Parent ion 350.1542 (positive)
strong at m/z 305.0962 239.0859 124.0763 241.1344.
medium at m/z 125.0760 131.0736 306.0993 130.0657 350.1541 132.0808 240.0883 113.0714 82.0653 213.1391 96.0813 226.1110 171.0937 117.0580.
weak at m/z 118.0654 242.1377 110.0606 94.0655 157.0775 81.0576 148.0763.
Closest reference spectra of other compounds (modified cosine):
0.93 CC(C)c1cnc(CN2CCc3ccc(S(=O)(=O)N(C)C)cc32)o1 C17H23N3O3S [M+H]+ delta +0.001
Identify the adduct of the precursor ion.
[M+H]+
Molecule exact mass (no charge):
349.1460
Possible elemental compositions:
C9H25ClFN7O2S (+1.8 ppm), C17H23N3O3S (+2.6 ppm), C13H27F3NO2PS (+4.9 ppm), C19H24ClNO3 (+7.0 ppm), C12H21F2N7OS (-7.8 ppm); 61 CHNOPSFCl formulas within 10 ppm
Based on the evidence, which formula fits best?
C17H23N3O3S
Assigned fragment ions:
305.0962 C15H17N2O3S+, 241.1344 C15H17N2O+, 239.0859 C11H15N2O2S+, 213.1391 C14H17N2+, 131.0736 C9H9N+, 130.0657 C9H8N+, 124.0763 C7H10NO+, 82.0653 C5H8N+
Deduced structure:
CCNS(=O)(=O)c1ccc2c(c1)N(Cc1ncc(C(C)C)o1)CC2
What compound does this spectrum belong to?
N-ethyl-1-{[5-(propan-2-yl)-1,3-oxazol-2-yl]methyl}-2,3-dihydro-1H-indole-6-sulfonamide
Instrument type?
Bruker timsTOF Pro 2
Which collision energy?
20/40/60 eV combined
CCS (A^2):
182.7
